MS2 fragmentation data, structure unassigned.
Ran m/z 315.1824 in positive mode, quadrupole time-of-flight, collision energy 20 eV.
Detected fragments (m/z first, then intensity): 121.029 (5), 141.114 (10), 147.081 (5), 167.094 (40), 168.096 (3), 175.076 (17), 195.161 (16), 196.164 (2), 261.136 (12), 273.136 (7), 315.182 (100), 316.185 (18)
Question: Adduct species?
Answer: [M+H]+
Question: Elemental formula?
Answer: C17H22N4O2
Question: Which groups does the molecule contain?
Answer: amide, benzene ring
Question: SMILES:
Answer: CC(C)c1nc(NC(=O)c2ccccc2OC2CCC2)n(C)n1
